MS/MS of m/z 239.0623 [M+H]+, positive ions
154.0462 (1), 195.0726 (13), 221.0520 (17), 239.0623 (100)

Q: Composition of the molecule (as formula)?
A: C11H8F2N2O2
Q: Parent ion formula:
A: C11H9F2N2O2+
Q: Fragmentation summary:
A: 221.0520 C11H7F2N2O+, 195.0726 C10H9F2N2+
Q: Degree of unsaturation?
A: 8
Q: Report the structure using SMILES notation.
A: Cn1cc(C(=O)O)c(-c2ccc(F)cc2F)n1
Q: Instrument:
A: Orbitrap ID-X
Q: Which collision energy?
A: NCE 20
